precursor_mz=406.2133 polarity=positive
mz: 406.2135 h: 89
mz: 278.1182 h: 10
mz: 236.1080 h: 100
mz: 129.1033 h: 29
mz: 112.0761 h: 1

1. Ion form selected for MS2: [M+H]+
2. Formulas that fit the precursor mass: C17H32F4NO3P (+1.1 ppm), C13H30ClF2N7O3 (-1.6 ppm), C24H27N3O3 (+1.9 ppm), C20H31F3NO2P (+3.9 ppm), C12H24F5N9O (+8.9 ppm); 82 CHNOPSFCl formulas within 10 ppm
3. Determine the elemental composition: C24H27N3O3
4. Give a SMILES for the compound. C(CC(=O)N1CCCC(C(N)=O)C1)c1c(-c2ccc(OC)cc2)[nH]c2ccccc12
5. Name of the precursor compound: 1-{3-[2-(4-methoxyphenyl)-1H-indol-3-yl]propanoyl}piperidine-3-carboxamide
6. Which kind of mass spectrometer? Bruker timsTOF Pro 2
7. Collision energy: 20 eV
8. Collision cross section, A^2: 190.3
